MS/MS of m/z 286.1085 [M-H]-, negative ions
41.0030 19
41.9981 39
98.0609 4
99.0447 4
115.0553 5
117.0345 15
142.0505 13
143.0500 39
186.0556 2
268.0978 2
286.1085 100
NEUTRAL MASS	287.1158
FORMULA	C16H17NO4
FRAGMENTS	143.0500 C10H7O-; 142.0505 C6H8NO3-; 115.0553 C9H7-; 99.0447 C5H7O2-; 98.0609 C5H8NO-; 41.9981 CNO-; 41.0030 C2HO-
SMILES	O=C(O)CCCCNC(=O)c1occc1-c1ccccc1
INSTRUMENT	Orbitrap ID-X, MSn scans merged into one pseudo-MS2
COLLISION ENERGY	merged NCE 20/30/40/60
